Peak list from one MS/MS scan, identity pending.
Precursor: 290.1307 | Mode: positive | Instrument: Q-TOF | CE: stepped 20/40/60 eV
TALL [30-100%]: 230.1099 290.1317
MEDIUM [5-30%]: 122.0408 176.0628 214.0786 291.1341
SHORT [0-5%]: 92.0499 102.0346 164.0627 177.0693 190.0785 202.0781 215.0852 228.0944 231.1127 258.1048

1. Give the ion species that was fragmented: [M+H]+
2. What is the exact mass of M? 289.1227
3. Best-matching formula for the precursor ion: C15H17FN3O2+
4. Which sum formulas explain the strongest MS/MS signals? 258.1048 C14H13FN3O+; 230.1099 C13H13FN3+; 214.0786 C12H9FN3+; 202.0781 C11H9FN3+; 190.0785 C10H9FN3+; 176.0628 C9H7FN3+
5. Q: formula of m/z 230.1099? C13H13FN3+
6. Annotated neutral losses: CH4O (methanol) to 258.1048; C4H8O2 (C4H8O2) to 202.0781
7. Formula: C15H16FN3O2
8. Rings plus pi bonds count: 9
9. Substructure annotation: ester; methoxy; benzene ring; aryl fluoride
10. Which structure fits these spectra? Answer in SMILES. COC(=O)C1CCc2nnc(-c3ccccc3F)n2CC1
